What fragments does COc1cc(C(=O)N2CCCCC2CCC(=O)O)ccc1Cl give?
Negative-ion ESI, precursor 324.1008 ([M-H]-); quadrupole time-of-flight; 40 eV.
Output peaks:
ABUNDANT [above 30% of base peak]:
141.0111; 264.0790; 292.0736
LESS ABUNDANT [5-30%]:
125.9884; 126.9960; 170.0018; 182.0018; 248.0865; 250.0641; 264.0441; 274.0675; 280.1137
LOW ABUNDANCE [below 5%]:
91.0188; 109.0643; 151.9894; 191.9958; 196.0185; 200.0731; 236.0474; 324.0957
CCS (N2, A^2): 185.2
